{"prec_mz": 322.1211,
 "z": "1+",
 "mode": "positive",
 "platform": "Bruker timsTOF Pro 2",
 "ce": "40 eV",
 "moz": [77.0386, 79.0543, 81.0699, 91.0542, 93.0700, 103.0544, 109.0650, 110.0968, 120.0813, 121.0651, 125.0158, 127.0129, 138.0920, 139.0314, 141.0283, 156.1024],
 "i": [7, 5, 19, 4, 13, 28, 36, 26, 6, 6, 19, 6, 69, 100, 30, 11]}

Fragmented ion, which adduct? [M+H]+
Elemental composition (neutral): C17H20ClNO3
Assign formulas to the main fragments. 139.0314 C8H8Cl+, 138.0920 C8H12NO+, 110.0968 C7H12N+, 109.0650 C7H9O+, 103.0544 C8H7+
Any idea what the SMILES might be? O=C(O)C1CC12CCN(C(=O)CCc1ccccc1Cl)CC2
